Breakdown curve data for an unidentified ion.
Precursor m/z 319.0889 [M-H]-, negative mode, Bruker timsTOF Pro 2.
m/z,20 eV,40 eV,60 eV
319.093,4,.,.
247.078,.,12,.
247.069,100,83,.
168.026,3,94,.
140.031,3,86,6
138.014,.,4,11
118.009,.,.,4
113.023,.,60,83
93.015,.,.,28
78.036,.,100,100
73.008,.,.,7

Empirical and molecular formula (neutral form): C16H14F2N2O3. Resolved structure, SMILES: O=C(O)CCN(Cc1ccc(F)c(F)c1)C(=O)c1cccnc1.
